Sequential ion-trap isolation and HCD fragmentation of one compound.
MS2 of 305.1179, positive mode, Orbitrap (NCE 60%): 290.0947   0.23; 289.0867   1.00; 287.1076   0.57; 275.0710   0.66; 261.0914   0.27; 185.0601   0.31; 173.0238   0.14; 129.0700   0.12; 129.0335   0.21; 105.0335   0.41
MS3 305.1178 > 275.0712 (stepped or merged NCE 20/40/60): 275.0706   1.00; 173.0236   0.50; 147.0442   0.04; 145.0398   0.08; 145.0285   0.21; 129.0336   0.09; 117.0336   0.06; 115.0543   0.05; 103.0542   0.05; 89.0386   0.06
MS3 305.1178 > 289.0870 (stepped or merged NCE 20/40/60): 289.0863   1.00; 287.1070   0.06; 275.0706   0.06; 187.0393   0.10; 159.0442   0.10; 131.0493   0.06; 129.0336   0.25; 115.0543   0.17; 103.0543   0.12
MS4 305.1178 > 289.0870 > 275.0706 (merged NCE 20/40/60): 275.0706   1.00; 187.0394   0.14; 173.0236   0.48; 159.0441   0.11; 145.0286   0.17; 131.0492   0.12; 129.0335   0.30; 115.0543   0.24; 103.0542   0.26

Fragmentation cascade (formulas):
C20H17O3+ -(C2H6)-> C18H11O3+
C20H17O3+ -(CH4)-> C19H13O3+ -(CH2)-> C18H11O3+
Question: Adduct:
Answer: [M+H]+
Question: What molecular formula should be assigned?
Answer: C20H16O3
Question: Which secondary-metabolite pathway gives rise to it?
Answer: Shikimates and Phenylpropanoids; Flavonoids; Flavones
Question: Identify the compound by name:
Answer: 8,8-Dimethyl-2-phenyl-4H,8H-benzo(1,2-b:3,4-b')dipyran-4-one
Question: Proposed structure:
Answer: CC1(C)C=Cc2c(ccc3c(=O)cc(-c4ccccc4)oc23)O1
Question: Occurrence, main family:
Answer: Fabaceae
